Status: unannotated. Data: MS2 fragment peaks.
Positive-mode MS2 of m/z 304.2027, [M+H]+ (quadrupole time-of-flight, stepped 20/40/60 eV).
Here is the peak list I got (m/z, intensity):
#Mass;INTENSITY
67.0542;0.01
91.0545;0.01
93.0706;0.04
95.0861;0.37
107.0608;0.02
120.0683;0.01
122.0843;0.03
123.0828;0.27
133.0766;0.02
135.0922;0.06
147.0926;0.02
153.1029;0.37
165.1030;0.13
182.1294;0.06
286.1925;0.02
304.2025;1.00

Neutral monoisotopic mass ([M+H]+): 304.2027 - 1.0073 = 303.1954 Da
Candidates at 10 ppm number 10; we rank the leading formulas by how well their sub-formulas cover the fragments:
C17H25N3O2 +2.5 ppm, 81%
C14H29N3O2S -8.7 ppm, 80%
C10H22FN9O +7.5 ppm, 78%
C14H26FN3O3 -1.3 ppm, 61%
C17H25N3O2 explains the most fragment signal, so it is taken as the formula (+2.5 ppm, 7 rings plus double bonds).
Fragments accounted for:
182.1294 C9H16N3O+, loss of C8H10O
165.1030 C9H13N2O+, loss of C8H13NO
153.1029 C8H13N2O+, loss of C9H13NO
135.0922 C8H11N2+, loss of C9H15NO2
123.0828 C8H11O+, loss of C9H15N3O
95.0861 C7H11+, loss of C10H15N3O2
93.0706 C7H9+, loss of C10H17N3O2
Structural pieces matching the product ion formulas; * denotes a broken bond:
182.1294 *NCC1CCOC1c1nccn1C
165.1030 *CC1CCOC1c1nccn1C
153.1029 *C1CCOC1c1nccn1C
123.0828 *C(=O)C(C)=C1CCCC1
What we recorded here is 2-cyclopentylidene-N-{[(2R,3S)-2-(1-methyl-1H-imidazol-2-yl)oxolan-3-yl]methyl}propanamide, with formula C17H25N3O2 and SMILES CC(C(=O)NCC1CCOC1c1nccn1C)=C1CCCC1.
Similar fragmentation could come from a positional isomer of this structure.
